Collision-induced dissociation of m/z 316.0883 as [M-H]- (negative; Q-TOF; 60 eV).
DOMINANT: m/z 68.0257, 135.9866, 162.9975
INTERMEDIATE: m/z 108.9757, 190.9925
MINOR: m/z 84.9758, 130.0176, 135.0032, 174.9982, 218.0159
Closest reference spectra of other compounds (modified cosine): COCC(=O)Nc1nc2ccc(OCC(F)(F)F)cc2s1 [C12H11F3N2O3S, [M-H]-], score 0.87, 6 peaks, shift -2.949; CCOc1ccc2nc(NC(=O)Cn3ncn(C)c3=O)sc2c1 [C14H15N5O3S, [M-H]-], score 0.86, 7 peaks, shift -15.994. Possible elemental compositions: C9H19NO11 (-0.7 ppm), C9H10F3N9O (-1.5 ppm), C15H21Cl2NO2 (+2.0 ppm), C12H9F2N9 (+2.1 ppm), C14H15N5O2S (+2.9 ppm); 58 CHNOPSFCl formulas within 10 ppm. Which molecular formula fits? C14H15N5O2S. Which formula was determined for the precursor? C14H14N5O2S-. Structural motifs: amide; benzene ring; thiazole. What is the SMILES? CCOc1ccc2nc(NC(=O)CCn3cncn3)sc2c1.
